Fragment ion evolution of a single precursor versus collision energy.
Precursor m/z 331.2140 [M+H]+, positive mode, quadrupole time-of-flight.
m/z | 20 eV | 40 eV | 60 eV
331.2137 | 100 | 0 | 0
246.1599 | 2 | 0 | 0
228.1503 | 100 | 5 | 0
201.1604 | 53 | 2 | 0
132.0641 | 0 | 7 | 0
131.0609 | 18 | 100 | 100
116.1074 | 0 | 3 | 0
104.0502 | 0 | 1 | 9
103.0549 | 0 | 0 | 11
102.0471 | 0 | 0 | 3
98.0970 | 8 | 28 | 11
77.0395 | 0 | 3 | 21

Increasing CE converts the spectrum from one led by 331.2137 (C18H27N4O2+) to one led by 131.0609 (C8H7N2+).
{"fragments": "228.1503 C14H18N3+; 201.1604 C10H21N2O2+; 131.0609 C8H7N2+; 98.0970 C6H12N+; 77.0395 C6H5+", "formula": "C18H26N4O2", "smiles": "CC(C)NC(=O)OCC1CCCCN1Cc1ccc2cn[nH]c2c1"}
